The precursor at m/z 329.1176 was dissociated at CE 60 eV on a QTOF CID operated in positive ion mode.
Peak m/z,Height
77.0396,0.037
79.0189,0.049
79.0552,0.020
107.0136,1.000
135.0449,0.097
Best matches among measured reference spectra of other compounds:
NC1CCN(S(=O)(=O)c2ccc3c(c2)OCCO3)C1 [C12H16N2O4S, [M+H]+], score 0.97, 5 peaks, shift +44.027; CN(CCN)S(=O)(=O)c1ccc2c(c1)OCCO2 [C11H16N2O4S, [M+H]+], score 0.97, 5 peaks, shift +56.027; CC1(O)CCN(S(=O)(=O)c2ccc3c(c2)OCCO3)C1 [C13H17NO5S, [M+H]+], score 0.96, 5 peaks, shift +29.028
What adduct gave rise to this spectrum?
[M+H]+
Chemical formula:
C14H20N2O5S
Determine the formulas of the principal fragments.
135.0449 C8H7O2+, 107.0136 C6H3O2+, 79.0189 C5H3O+, 77.0396 C6H5+
Assigned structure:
O=S(=O)(NCC1CNCCCO1)c1cccc2c1OCCO2
